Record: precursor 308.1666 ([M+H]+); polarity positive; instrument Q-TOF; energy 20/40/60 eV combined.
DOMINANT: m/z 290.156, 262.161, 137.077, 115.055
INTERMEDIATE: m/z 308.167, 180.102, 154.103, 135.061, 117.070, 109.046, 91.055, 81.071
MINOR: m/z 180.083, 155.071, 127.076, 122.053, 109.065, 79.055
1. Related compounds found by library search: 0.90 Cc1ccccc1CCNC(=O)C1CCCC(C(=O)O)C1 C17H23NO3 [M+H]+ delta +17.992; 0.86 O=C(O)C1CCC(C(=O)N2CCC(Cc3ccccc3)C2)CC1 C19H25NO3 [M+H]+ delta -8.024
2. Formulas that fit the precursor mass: C14H23F2NO4 (-0.6 ppm), C17H22FNO3 (+3.1 ppm), C12H22F5NO2 (+7.3 ppm); 21 CHNOPSFCl formulas within 10 ppm
3. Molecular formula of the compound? C17H22FNO3
4. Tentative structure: c1(CCNC(=O)C2CCCC(C(=O)O)C2)ccc(F)cc1C
